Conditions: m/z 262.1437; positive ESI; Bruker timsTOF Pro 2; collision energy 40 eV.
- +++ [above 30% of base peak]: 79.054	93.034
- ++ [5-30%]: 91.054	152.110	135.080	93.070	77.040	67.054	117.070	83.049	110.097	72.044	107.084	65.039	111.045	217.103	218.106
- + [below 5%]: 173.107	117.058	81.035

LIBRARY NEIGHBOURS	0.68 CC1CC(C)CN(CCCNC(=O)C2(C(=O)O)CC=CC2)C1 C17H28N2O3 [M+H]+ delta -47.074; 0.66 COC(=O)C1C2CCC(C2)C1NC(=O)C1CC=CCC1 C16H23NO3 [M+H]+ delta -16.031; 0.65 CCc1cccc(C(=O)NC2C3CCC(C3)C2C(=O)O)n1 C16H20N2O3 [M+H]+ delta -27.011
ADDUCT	[M+H]+
CANDIDATE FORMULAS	C15H19NO3 (-0.3 ppm), C10H19F4NO2 (+4.7 ppm), C8H16FN7O2 (+5.6 ppm), C13H18F3NO (+9.1 ppm); 10 CHNOPSFCl formulas within 10 ppm
FORMULA	C15H19NO3
SMILES	O=C(NC1CC2(C(=O)O)CC12)C1C2C3CCC(C3)C12
